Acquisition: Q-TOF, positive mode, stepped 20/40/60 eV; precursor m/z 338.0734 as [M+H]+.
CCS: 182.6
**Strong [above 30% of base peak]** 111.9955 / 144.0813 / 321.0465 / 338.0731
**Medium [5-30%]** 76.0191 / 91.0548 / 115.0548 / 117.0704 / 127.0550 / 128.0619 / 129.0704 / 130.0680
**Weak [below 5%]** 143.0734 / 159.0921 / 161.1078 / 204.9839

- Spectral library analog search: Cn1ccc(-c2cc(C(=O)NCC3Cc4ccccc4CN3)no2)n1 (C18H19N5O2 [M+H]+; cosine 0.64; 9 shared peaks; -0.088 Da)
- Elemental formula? C15H16ClN3O2S
- Neutral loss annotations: H3N (ammonia) to 321.0465
- Anything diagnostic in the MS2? 91.0548 = benzyl/tropylium
- Can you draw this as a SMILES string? NC1CN(S(=O)(=O)c2cncc(Cl)c2)CC1c1ccccc1
